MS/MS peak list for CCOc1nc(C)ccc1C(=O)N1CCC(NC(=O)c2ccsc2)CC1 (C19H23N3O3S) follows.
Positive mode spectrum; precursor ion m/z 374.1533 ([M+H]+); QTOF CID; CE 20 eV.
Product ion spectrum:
136.040[8]; 164.071[100]; 211.091[5]; 219.113[5]; 346.122[6]; 374.154[27]
CCS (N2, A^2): 194.4
